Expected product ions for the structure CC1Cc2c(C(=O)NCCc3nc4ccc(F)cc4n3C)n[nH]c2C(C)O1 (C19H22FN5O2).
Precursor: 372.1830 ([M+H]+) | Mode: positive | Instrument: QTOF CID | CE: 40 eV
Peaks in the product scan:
165.083[0.03]
177.083[1.00]
179.083[0.07]
194.110[0.04]
